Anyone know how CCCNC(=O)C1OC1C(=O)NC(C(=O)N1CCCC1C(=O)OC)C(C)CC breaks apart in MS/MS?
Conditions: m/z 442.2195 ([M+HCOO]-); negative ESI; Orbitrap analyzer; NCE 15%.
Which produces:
44.9977   21 [CHO2-]
114.0554   10 [C5H8NO2-]
154.0504   11 [C7H8NO3-]
207.1124   4 [C11H15N2O2-]
209.1292   4 [C11H17N2O2-]
249.1234   11 [C13H17N2O3-]
346.1756   6 [C18H24N3O4-]
364.1860   100 [C18H26N3O5-]
